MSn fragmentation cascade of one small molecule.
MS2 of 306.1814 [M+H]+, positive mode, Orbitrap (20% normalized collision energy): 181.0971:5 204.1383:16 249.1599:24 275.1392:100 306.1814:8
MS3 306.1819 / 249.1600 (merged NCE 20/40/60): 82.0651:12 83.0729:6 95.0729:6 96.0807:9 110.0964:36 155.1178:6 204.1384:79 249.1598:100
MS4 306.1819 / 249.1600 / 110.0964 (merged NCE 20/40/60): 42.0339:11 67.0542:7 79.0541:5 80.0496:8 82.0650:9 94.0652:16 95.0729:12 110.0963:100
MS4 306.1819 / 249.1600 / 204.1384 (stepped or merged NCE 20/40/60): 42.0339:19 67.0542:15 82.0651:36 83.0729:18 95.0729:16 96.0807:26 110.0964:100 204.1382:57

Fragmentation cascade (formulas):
C16H24N3O3+, minus C2H3NO gives C14H21N2O2+, minus C7H9NO2 gives C7H12N+
C16H24N3O3+, minus C2H3NO gives C14H21N2O2+, minus CH3NO gives C13H18NO+
- Based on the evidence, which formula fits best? C16H23N3O3
- SMILES: CNC(=O)NC(=O)CN1CCC(COc2ccccc2)CC1
